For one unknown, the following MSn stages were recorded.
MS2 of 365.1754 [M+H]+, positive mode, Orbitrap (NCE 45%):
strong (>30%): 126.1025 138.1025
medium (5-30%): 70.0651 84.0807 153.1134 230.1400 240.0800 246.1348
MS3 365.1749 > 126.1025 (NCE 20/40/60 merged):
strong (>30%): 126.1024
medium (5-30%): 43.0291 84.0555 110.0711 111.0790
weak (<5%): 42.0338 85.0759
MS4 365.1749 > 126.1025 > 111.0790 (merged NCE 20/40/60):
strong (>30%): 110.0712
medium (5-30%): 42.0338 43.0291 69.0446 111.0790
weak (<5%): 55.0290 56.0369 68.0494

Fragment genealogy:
C16H25N6O2S+ -(C10H13N3O2S)-> C6H12N3+ -(CH3)-> C5H9N3+
formula	C16H24N6O2S
smiles	CC(C)c1nnc(CNc2ccc(S(=O)(=O)N3CCCC3)cn2)n1C
